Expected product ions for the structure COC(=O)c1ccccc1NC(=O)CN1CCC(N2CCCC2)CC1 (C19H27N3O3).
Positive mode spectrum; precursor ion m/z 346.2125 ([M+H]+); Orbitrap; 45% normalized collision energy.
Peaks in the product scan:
{"data": [[96.0806, 100, "C6H10N+"], [164.0706, 75, "C9H10NO2+"], [132.0443, 33, "C8H6NO+"], [84.0806, 30, "C5H10N+"], [110.0964, 16, "C7H12N+"], [275.1394, 15, "C15H19N2O3+"], [70.0650, 14, "C4H8N+"], [243.1132, 11, "C14H15N2O2+"], [124.0756, 7, "C7H10NO+"], [98.0963, 5, "C6H12N+"], [189.0660, 4, "C10H9N2O2+"], [56.0494, 4, "C3H6N+"], [346.2123, 3, "C19H28N3O3+"], [124.1120, 3, "C8H14N+"], [55.0542, 2, "C4H7+"]]}
